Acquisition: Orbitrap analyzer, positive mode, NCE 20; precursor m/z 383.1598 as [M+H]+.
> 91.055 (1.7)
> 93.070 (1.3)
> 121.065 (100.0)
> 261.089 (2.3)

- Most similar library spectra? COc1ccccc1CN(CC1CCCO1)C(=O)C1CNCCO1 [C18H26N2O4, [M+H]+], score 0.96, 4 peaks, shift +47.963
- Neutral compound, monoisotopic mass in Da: 382.1529
- Candidate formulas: C21H22N2O5 (-0.9 ppm), C15H27ClF4O4 (-2.3 ppm), C14H27F5N2S2 (-2.8 ppm), C16H25F3N2O3S (-3.3 ppm); 52 CHNOPSFCl formulas within 5 ppm
- Formula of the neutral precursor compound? C21H22N2O5
- The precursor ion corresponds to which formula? C21H23N2O5+
- Give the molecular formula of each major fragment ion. 121.065 C8H9O+
- Proposed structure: COc1ccccc1CN(CC1CCCO1)C(=O)c1cccc2[nH]c(=O)oc12
